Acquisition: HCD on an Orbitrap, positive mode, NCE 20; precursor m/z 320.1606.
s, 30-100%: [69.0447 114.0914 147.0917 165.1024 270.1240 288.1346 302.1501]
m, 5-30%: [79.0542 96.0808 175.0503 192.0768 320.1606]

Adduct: [M+H]+
Fragments: 302.1501 C16H20N3O3+, 288.1346 C15H18N3O3+, 270.1240 C15H16N3O2+, 165.1024 C9H13N2O+, 147.0917 C9H11N2+, 114.0914 C6H12NO+, 96.0808 C6H10N+, 69.0447 C3H5N2+
Neutral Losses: H2O (water) to 302.1501; CH4O (methanol) to 288.1346
Formula: C16H21N3O4
Smiles: COCc1ccoc1C(=O)NC1CC(Cn2cccn2)CC1O
